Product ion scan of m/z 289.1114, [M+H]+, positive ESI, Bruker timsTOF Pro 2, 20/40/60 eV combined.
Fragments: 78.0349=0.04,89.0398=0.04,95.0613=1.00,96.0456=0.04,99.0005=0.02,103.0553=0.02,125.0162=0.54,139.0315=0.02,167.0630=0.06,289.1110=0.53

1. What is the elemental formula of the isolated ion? C16H18ClN2O+
2. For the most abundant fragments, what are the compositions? 167.0630 C10H12Cl+, 125.0162 C7H6Cl+, 96.0456 C5H6NO+, 95.0613 C5H7N2+, 89.0398 C7H5+, 78.0349 C5H4N+
3. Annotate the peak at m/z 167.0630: C10H12Cl+
4. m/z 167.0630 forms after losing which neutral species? C6H6N2O
5. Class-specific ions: 125.0162 = chlorobenzyl
6. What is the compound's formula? C16H17ClN2O
7. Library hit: 2-(4-chlorophenyl)-3-methyl-N-(pyridin-4-yl)butanamide
8. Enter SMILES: CC(C)C(C(=O)Nc1ccncc1)c1ccc(Cl)cc1
